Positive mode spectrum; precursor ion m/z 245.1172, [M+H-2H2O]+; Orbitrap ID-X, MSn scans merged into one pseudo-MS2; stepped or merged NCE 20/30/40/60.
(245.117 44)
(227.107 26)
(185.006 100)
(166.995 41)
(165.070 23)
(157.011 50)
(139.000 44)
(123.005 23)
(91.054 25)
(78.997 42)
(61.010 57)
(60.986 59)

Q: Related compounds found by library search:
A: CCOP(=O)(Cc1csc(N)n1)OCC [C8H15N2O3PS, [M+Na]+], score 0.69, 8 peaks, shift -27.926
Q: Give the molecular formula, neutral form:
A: C15H20O5
Q: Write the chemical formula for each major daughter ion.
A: 227.107 C15H15O2+
Q: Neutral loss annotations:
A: H2O (water) to 227.107
Q: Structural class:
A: Lipids and lipid-like molecules / Prenol lipids
Q: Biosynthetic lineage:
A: Terpenoids; Sesquiterpenoids
Q: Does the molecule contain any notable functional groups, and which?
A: lactone
Q: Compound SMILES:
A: C=C1C(=O)OC2OC3(C)CCC4C(C)CCC1C24OO3
Q: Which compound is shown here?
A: Artemisitene
